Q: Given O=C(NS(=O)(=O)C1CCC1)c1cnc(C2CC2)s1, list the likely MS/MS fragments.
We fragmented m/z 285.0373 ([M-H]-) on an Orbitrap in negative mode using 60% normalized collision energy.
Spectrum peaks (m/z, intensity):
{"mz": [41.9981, 56.9799, 63.9619, 124.0221],
 "I": [8, 100, 4, 7],
 "assignment": ["CNO-", "C2HS-", "O2S-", "C6H6NS-"]}
